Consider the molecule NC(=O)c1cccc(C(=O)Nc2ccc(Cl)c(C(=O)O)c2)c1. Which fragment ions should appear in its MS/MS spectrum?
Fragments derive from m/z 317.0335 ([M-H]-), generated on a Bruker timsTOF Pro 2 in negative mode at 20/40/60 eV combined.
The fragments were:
120.044 [3%]
144.044 [4%]
192.045 [2%]
194.063 [5%]
219.056 [5%]
230.038 [20%]
235.052 [6%]
237.067 [94%]
273.043 [100%]
317.034 [34%]
